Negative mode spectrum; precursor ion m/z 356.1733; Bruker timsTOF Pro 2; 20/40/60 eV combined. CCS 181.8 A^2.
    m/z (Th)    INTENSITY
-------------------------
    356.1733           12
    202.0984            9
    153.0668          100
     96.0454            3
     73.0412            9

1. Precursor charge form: [M-H]-
2. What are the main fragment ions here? 202.0984 C11H12N3O-, 153.0668 C7H9N2O2-, 73.0412 C2H5N2O-
3. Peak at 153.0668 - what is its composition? C7H9N2O2-
4. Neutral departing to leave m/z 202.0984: C7H10N2O2
5. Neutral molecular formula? C18H23N5O3
6. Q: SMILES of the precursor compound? Cn1nccc1C1C(NCC(=O)NCc2ccco2)CC(=O)N1C1CC1
